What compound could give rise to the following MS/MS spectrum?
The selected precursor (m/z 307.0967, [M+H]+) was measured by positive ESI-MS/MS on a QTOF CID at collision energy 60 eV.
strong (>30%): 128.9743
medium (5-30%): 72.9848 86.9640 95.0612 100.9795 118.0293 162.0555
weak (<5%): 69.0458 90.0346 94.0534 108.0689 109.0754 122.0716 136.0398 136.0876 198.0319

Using [M+H]+, the arithmetic 307.0967 - 1.0073 gives 306.0894 Da for M.
Of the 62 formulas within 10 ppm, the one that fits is C14H15ClN4O2 (+3.5 ppm, RDBE 9).
Main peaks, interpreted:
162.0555 C9H8NO2+, loss of C5H8ClN3
136.0876 C7H10N3+, loss of C7H6ClNO2
128.9743 C5H2ClO2+, loss of C9H14N4
118.0293 C7H4NO+, loss of C7H12ClN3O
100.9795 C4H2ClO+, loss of C10H14N4O
95.0612 C5H7N2+, loss of C9H9ClN2O2
72.9848 C3H2Cl+, loss of C11H14N4O2
Formula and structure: C14H15ClN4O2; Cc1nccc(N2CCN(C(=O)c3ccoc3Cl)CC2)n1
